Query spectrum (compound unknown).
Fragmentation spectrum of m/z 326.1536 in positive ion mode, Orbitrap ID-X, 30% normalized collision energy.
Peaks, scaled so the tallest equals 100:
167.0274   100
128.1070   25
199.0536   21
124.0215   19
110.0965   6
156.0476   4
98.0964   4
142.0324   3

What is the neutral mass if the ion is [M+H]+? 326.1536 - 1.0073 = 325.1463 Da.
Note: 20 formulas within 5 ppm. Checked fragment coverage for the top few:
C15H23N3O3S +1.0 ppm, 100%
C14H25ClFNO4 +2.2 ppm, 86%
C9H24N7O2PS +4.1 ppm, 45%
Peak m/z 124.0215 is consistent with C6H6NS+, a subformula of C15H23N3O3S but not of C14H25ClFNO4.
With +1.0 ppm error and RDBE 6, C15H23N3O3S fits the fragments better than the alternatives.
Interpretation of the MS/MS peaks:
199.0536 C8H11N2O2S+, loss of C7H13NO
167.0274 C7H7N2OS+, loss of C8H17NO2
128.1070 C7H14NO+, loss of C8H10N2O2S
124.0215 C6H6NS+, loss of C9H18N2O3
110.0965 C7H12N+, loss of C8H12N2O3S
Putative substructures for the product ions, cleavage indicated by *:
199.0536 *C(=O)NCc1csc(C(C)OC)n1
167.0274 *C(=O)NCc1csc(C(*)C)n1
128.1070 *N1CCC2(CCO2)CC1
124.0215 *Cc1csc(C(*)C)n1
Formula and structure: C15H23N3O3S; COC(C)c1nc(CNC(=O)N2CCC3(CCO3)CC2)cs1
